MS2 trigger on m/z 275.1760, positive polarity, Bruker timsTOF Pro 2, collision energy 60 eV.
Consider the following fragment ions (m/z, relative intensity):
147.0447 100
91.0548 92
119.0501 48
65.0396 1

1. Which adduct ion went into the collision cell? [M+H]+
2. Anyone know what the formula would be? C16H22N2O2
3. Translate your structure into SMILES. CC1CCCN(C(=O)c2ccc3c(c2)CCO3)C1CN
